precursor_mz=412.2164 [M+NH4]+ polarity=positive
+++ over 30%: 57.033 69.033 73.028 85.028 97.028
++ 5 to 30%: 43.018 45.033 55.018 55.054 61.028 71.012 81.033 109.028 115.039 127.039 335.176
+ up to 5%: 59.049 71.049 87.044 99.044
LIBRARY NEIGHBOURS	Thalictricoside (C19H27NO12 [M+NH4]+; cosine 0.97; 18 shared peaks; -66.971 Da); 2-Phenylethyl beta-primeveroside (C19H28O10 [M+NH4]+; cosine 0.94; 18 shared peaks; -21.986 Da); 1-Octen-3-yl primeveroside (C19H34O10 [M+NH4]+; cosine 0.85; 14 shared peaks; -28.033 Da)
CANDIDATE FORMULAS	C18H29ClF2N2O3 (-2.3 ppm), C17H30O10 (-3.4 ppm), C19H33ClFO3P (-3.6 ppm), C13H27ClN8O4 (-4.6 ppm); 50 CHNOPSFCl formulas within 5 ppm
FORMULA	C17H30O10
RDBE	3
SMILES	O(CC1OC(OCCC=CCC)C(O)C(O)C1O)C1OCC(O)C(O)C1O
NAME	(Z)-3-Hexenylvicianoside
INSTRUMENT	Orbitrap ID-X
COLLISION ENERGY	NCE 60
